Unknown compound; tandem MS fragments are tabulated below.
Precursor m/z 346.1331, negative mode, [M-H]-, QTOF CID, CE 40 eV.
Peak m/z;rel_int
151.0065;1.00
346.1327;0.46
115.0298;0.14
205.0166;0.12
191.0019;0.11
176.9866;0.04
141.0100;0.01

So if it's [M-H]-, the molecule itself is 346.1331 + 1.0073 = 347.1404 Da.
Accurate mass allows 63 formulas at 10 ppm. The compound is C18H22ClN3O2 (+0.9 ppm, 9 rings plus double bonds).
Which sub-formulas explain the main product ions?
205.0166 C10H6ClN2O-, loss of C8H15NO
191.0019 C9H4ClN2O-, loss of C9H17NO
176.9866 C8H2ClN2O-, loss of C10H19NO
151.0065 C7H4ClN2-, loss of C11H17NO2
115.0298 C7H3N2-, loss of C11H18ClNO2
Likely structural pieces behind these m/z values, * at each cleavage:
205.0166 *CCC(=O)Nc1ccc(C#N)c(Cl)c1
191.0019 *CC(=O)Nc1ccc(C#N)c(Cl)c1
176.9866 *C(=O)Nc1ccc(C#N)c(Cl)c1
151.0065 *Nc1ccc(C#N)c(Cl)c1
Everything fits N-(3-chloro-4-cyanophenyl)-3-(2-cyclopropyl-6-methylmorpholin-4-yl)propanamide, C18H22ClN3O2, SMILES CC1CN(CCC(=O)Nc2ccc(C#N)c(Cl)c2)CC(C2CC2)O1.
